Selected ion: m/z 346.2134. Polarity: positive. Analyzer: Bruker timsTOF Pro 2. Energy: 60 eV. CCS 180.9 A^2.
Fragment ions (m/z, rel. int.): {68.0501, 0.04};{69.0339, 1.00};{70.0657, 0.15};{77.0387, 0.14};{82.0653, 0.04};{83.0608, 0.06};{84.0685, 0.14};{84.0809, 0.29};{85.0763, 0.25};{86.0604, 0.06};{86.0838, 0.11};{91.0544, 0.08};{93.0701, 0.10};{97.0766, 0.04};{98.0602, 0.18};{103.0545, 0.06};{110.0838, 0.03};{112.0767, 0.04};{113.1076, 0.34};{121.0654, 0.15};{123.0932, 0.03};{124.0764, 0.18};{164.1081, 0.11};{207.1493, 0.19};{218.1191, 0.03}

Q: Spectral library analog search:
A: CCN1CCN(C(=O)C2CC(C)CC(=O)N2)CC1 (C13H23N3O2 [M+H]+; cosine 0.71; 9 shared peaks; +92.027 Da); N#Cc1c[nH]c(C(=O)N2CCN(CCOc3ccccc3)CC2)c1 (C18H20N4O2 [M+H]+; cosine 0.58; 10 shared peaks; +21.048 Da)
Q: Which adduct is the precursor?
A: [M+H]+
Q: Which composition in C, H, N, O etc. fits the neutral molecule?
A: C19H27N3O3
Q: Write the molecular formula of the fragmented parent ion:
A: C19H28N3O3+
Q: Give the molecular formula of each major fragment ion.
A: 207.1493 C12H19N2O+, 113.1076 C6H13N2+, 85.0763 C4H9N2+, 84.0809 C5H10N+, 69.0339 C4H5O+
Q: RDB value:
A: 8
Q: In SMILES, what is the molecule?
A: O=C(NCCC(=O)N1CCN(CCOc2ccccc2)CC1)C1CC1
Q: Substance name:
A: N-{3-oxo-3-[4-(2-phenoxyethyl)piperazin-1-yl]propyl}cyclopropanecarboxamide
